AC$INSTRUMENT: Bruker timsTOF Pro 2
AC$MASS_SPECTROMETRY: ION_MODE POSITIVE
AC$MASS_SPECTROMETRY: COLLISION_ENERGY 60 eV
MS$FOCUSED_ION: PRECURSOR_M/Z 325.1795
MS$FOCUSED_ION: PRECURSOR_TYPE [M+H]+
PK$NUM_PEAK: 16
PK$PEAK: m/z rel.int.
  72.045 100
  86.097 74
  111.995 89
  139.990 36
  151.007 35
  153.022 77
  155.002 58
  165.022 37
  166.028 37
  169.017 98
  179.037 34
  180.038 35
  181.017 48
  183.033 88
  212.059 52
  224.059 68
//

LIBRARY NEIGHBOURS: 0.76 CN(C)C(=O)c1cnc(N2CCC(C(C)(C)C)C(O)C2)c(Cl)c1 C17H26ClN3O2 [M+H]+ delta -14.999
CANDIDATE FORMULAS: C16H25ClN4O (+1.6 ppm), C16H27F3OS (-3.8 ppm), C15H30Cl2N2O (-4.0 ppm), C14H29FN2OS2 (+5.2 ppm), C9H24N8O3S (+9.3 ppm); 34 CHNOPSFCl formulas within 10 ppm
FORMULA: C16H25ClN4O
GROUPS: amide, tertiary amine, pyridine, pyrrolidine, aryl chloride
SMILES: CCN(CC)C1CCN(c2ncc(C(=O)N(C)C)cc2Cl)C1
